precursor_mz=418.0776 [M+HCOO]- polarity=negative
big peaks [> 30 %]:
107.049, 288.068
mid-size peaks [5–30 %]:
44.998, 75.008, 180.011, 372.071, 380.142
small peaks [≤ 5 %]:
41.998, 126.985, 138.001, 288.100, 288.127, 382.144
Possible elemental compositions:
C13H20N5O2PS2 (-0.6 ppm), C13H12N9O3P (-1.8 ppm), C19H19NO3S2 (-3.3 ppm), C13H18F3NO6S (-3.5 ppm), C7H16F5N7OS2 (+4.3 ppm); 72 CHNOPSFCl formulas within 5 ppm
Determine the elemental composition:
C19H19NO3S2
Precursor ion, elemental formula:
C20H20NO5S2-
Major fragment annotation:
372.071 C19H18NO3S2-; 180.011 C8H6NO2S-; 107.049 C7H7O-; 41.998 CNO-
Unsaturation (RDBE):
11
Enter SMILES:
Cc1ccccc1OCC(=O)NCC(O)(c1cccs1)c1cccs1
MS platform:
Orbitrap ID-X
CE:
NCE 20
